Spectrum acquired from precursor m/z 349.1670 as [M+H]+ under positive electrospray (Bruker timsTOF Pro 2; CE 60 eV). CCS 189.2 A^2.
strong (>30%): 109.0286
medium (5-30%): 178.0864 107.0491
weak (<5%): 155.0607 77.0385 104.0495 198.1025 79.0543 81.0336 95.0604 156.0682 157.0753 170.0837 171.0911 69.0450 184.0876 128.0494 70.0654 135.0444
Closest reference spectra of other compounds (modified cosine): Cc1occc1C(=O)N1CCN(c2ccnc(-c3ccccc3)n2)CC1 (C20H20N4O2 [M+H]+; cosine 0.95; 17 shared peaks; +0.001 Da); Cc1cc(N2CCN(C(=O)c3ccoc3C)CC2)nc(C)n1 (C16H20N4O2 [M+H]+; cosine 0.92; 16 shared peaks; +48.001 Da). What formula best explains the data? C20H20N4O2. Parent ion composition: C20H21N4O2+. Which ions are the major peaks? 198.1025 C12H12N3+, 178.0864 C10H12NO2+, 155.0607 C10H7N2+, 109.0286 C6H5O2+, 104.0495 C7H6N+, 81.0336 C5H5O+, 79.0543 C6H7+, 77.0385 C6H5+. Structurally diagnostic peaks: 77.0385 = phenyl. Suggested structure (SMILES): Cc1ccoc1C(=O)N1CCN(c2ccnc(-c3ccccc3)n2)CC1.
